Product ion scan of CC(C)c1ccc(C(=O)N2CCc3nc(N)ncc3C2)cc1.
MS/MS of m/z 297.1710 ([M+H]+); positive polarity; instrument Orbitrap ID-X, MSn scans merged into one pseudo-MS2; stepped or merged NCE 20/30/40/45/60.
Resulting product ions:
{[297.1709 100], [147.0801 93], [91.0541 61], [122.0710 42], [134.0710 35], [65.0385 14], [81.0445 10], [95.0490 10], [53.0385 7], [137.0958 6], [104.0618 6], [117.0696 6], [107.0601 5], [110.0598 5], [80.0493 5]}
